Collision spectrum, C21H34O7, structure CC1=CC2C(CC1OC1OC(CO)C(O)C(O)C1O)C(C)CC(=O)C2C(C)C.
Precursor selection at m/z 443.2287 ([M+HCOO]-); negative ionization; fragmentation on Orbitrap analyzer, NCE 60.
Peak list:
strong, >30%: [44.9978 [CHO2-]]
medium, 5-30%: [59.0135 [C2H3O2-]]
weak, <5%: [71.0135 [C3H3O2-] / 85.0292 [C4H5O2-] / 101.0240 [C4H5O3-]]
